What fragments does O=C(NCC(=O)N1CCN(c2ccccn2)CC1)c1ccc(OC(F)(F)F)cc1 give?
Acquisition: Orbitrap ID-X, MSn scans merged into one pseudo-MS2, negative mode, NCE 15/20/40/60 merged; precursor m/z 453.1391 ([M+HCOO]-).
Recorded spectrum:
strong (>30%): 84.9902 [CF3O-] 244.0222 [C10H5F3NO3-] 407.1332 [C19H18F3N4O3-]
medium (5-30%): 44.9976 93.0452 [C5H5N2-] 162.1033 [C9H12N3-] 200.0320 244.0584 273.0853 [C12H12F3N2O2-] 324.0961
weak (<5%): 119.0609 [C7H7N2-] 125.0351 [C5H5N2O2-] 133.0404 175.0266 176.0827 [C9H10N3O-] 245.1039 [C12H13N4O2-]
